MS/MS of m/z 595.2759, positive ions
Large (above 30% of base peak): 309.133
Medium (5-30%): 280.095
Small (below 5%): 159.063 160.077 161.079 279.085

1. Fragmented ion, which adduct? [2M+Na]+
2. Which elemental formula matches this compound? C15H18N4O2
3. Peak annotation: 309.133 C15H18N4NaO2+; 161.079 C6H10N4Na+
4. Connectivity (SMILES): CCOc1ccccc1C(=O)NCc1nncn1C1CC1
5. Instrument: Bruker timsTOF Pro 2
6. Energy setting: 60 eV
7. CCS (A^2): 243.1
